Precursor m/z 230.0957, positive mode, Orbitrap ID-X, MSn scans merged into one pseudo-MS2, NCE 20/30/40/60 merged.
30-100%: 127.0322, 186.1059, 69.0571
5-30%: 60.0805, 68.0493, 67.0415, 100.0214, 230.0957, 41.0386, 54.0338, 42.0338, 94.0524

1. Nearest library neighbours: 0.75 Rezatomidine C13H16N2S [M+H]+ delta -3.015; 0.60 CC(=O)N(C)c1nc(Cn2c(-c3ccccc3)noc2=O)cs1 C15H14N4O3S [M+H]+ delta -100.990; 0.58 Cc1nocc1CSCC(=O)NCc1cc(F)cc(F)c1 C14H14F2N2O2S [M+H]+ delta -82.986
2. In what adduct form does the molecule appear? [M]+
3. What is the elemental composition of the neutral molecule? C9H16N3O2S+
4. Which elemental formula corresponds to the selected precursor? C9H16N3O2S+
5. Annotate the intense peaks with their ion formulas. 186.1059 C8H16N3S+; 127.0322 C5H7N2S+; 69.0571 C4H7N+; 68.0493 C4H6N+; 67.0415 C4H5N+; 60.0805 C3H10N+; 54.0338 C3H4N+; 41.0386 C3H5+
6. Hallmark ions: 60.0805 = protonated trimethylamine
7. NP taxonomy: Alkaloids / Histidine alkaloids
8. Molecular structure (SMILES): C[N+](C)(C)C(Cc1c[nH]c(=S)[nH]1)C(=O)O
9. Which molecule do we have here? trimethyl-[(2S)-1-oxidanyl-1-oxidanylidene-3-(2-sulfanylidene-1,3-dihydroimidazol-4-yl)propan-2-yl]azanium
10. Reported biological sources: Caenorhabditis elegans
